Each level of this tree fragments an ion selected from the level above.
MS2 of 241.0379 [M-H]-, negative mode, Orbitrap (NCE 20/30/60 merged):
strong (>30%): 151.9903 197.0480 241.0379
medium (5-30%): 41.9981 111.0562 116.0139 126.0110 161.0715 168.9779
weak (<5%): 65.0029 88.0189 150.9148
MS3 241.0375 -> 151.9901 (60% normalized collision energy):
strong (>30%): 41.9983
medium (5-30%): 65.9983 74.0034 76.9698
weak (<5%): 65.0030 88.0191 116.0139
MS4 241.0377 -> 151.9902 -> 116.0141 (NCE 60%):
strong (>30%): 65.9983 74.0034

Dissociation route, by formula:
C10H10ClN2O3- -(C3H7NO2)-> C7H3ClNO- -(ClH)-> C7H2NO-
Which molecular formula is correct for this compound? C10H11ClN2O3. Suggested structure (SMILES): CN(C)C(=O)Nc1ccc(C(=O)O)c(Cl)c1.
